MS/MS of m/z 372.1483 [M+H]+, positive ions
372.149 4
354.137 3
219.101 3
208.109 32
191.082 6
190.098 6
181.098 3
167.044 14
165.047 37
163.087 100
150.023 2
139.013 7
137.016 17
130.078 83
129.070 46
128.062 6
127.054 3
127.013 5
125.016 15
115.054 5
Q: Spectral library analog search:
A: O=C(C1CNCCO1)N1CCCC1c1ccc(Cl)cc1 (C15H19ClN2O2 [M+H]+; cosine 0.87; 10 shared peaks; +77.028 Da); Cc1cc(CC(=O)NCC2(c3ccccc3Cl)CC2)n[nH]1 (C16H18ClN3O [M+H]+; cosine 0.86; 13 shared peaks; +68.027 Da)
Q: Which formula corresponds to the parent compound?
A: C20H22ClN3O2
Q: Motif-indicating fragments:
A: 125.016 = chlorobenzyl
Q: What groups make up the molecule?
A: amide; benzene ring; pyridine; morpholine; aryl chloride
Q: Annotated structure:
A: O=C(NCC1(c2ccccc2Cl)CC1)c1cc(N2CCOCC2)ccn1
Q: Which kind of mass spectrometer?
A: Bruker timsTOF Pro 2
Q: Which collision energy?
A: 40 eV
Q: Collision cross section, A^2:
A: 187.9
